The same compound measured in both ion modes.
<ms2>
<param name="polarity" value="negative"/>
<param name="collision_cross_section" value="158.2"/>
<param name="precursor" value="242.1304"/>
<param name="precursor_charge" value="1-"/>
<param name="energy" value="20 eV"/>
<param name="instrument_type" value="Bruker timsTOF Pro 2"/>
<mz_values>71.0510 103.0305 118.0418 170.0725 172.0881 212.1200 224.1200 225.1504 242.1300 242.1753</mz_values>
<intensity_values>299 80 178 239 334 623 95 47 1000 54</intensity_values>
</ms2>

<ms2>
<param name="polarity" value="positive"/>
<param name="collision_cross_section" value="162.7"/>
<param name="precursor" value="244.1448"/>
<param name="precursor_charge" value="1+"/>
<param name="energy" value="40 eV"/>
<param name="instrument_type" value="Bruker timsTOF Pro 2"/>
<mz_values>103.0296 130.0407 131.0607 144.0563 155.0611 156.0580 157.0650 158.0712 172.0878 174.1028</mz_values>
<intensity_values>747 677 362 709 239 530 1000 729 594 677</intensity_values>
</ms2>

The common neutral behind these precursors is 243.1377 from 242.1304 as [M-H]-, 243.1375 from 244.1448 as [M+H]+.
What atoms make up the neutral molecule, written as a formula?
C14H17N3O
Key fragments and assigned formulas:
from the [M-H]- precursor, 212.1200 C13H14N3-, 172.0881 C10H10N3-, 170.0725 C10H8N3-, 118.0418 C6H4N3-, 71.0510 C4H7O-
Assigned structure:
C1COC2C1C(Nc1ccc(C#N)nc1)C2(C)C
